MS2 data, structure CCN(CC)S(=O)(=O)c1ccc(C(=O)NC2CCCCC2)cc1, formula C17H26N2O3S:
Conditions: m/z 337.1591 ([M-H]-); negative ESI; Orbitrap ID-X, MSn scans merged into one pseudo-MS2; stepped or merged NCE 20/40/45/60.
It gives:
ions = [(184.044, 100.0, "C8H10NO2S-"), (337.159, 37.3, "C17H25N2O3S-"), (63.962, 33.1, "O2S-"), (64.970, 25.5, "HO2S-"), (139.993, 18.6, "C6H4O2S-"), (120.082, 15.4, "C8H10N-"), (136.043, 12.8), (108.013, 11.1, "C2H6NO2S-"), (92.051, 9.9, "C6H6N-"), (118.066, 8.8, "C8H8N-"), (141.001, 4.6, "C6H5O2S-"), (156.013, 4.3, "C6H6NO2S-"), (44.998, 4.3), (107.005, 2.6, "C2H5NO2S-")]
